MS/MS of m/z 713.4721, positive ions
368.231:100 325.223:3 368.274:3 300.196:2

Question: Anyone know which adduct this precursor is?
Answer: [2M+Na]+
Question: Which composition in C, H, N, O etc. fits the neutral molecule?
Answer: C20H31N3O2
Question: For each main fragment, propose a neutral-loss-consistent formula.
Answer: 368.231 C20H31N3NaO2+
Question: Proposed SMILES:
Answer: Cc1ccc(NC2CCN(C(N)=O)CC2)cc1OCC1CCCCC1
Question: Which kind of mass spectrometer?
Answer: Bruker timsTOF Pro 2
Question: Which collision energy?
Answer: 40 eV
Question: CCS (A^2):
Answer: 274.4
